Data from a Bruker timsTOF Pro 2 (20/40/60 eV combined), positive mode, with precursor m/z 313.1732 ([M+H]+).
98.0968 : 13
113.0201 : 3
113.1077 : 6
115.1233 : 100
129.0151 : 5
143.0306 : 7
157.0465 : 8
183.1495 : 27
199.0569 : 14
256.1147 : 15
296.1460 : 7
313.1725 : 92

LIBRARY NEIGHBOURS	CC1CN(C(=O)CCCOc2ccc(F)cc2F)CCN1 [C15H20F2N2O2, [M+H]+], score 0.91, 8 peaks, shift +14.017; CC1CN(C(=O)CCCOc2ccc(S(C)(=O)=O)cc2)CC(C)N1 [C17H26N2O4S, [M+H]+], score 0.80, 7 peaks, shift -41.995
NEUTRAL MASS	312.1649
FORMULA	C16H22F2N2O2
FRAGMENTS	256.1147 C13H16F2NO2+, 183.1495 C10H19N2O+, 115.1233 C6H15N2+
RDBE	6
SMILES	CC1CN(C(=O)CCCOc2ccc(F)cc2F)CC(C)N1
